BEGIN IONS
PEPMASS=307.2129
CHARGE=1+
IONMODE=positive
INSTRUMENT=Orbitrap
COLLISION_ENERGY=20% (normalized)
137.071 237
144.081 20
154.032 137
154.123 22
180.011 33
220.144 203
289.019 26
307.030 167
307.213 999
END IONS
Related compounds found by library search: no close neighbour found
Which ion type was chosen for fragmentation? [M+H]+
Determine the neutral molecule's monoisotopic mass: 306.2056
Formulas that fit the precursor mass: C16H26N4O2 (+0.2 ppm), C16H34OS2 (+1.7 ppm), C13H27FN4O3 (-3.6 ppm); 6 CHNOPSFCl formulas within 5 ppm
Deduce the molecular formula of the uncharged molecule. C16H26N4O2
Elemental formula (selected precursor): C16H27N4O2+
